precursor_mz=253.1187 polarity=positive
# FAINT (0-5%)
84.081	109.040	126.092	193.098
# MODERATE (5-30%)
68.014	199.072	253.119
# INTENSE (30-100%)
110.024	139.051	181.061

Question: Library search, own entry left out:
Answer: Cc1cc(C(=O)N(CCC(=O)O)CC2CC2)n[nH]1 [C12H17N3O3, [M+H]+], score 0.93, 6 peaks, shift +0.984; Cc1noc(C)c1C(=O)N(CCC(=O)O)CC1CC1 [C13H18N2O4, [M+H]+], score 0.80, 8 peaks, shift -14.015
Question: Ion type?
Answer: [M+H]+
Question: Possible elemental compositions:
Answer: C12H16N2O4 (+1.7 ppm), C15H15F3 (-4.6 ppm), C11H19F2O2P (+9.3 ppm); 15 CHNOPSFCl formulas within 10 ppm
Question: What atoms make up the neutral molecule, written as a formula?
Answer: C12H16N2O4
Question: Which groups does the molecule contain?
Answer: carboxylic acid; amide
Question: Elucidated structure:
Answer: Cc1ocnc1C(=O)N(CCC(=O)O)CC1CC1
Question: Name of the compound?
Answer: 3-[N-(cyclopropylmethyl)-1-(5-methyl-1,3-oxazol-4-yl)formamido]propanoic acid
Question: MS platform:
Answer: Bruker timsTOF Pro 2
Question: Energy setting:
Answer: stepped 20/40/60 eV
Question: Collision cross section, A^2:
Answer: 153.6
